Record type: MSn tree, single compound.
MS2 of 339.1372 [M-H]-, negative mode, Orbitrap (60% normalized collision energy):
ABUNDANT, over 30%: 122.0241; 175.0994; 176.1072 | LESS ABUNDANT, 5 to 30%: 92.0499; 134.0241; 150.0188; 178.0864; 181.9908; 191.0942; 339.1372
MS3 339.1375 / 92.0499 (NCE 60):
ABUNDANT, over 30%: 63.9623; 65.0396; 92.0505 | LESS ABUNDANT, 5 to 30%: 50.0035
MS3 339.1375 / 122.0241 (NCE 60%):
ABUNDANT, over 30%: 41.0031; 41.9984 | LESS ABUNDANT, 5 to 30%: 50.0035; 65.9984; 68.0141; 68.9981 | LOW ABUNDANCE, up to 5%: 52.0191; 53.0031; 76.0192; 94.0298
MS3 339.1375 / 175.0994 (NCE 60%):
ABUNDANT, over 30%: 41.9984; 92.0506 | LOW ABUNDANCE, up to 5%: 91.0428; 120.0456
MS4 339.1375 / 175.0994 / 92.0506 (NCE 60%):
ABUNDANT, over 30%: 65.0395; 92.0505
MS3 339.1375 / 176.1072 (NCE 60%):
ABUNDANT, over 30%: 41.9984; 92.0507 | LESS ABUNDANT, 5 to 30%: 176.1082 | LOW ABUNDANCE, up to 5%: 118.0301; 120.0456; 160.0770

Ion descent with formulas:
C16H23N2O4S-, minus C10H17NO4S gives C6H6N-
C16H23N2O4S-, minus C5H10NO3S gives C11H13NO-, minus C5H7O gives C6H6N-
C16H23N2O4S-, minus C5H9NO3S gives C11H14NO-
Q: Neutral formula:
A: C16H24N2O4S
Q: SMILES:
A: CC(C)(C)C(=O)Nc1ccc(S(=O)(=O)NCC2CCCO2)cc1
